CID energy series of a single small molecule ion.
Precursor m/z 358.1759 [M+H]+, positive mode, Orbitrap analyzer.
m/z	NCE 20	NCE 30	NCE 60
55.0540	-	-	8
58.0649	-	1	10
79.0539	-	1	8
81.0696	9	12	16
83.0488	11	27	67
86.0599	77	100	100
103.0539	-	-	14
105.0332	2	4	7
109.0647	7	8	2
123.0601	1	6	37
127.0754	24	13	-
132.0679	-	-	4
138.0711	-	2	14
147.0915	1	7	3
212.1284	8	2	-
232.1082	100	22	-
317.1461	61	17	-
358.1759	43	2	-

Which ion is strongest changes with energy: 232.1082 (C12H14N3O2+) at the low end, 86.0599 (C4H8NO+) at the high end.
Fragments: 232.1082 C12H14N3O2+; 127.0754 C7H11O2+; 86.0599 C4H8NO+; 83.0488 C5H7O+; 81.0696 C6H9+
Formula: C19H23N3O4
Smiles: O=C(CCC1CCOC1)N1CCOCC1c1noc(-c2ccccc2)n1
